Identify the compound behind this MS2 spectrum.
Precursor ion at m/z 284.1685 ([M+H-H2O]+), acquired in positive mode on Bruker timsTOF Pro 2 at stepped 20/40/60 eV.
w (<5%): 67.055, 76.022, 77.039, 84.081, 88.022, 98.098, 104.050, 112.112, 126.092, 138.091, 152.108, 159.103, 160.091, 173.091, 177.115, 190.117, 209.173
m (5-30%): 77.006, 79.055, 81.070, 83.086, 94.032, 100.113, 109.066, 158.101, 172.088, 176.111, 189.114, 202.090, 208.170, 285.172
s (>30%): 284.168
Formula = C15H27NO3S
Smiles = C1N(C(=O)CC2(O)CCCC2)CCS(=O)C1(CC)CC
Name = 2,2-diethyl-4-[2-(1-hydroxycyclopentyl)acetyl]-1lambda4-thiomorpholin-1-one
